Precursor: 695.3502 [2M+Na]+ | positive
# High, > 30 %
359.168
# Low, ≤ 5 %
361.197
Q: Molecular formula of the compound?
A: C16H24N4O4
Q: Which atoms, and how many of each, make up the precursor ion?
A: C32H48N8NaO8+
Q: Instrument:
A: Bruker timsTOF Pro 2
Q: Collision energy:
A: 60 eV
Q: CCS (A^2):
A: 270.2
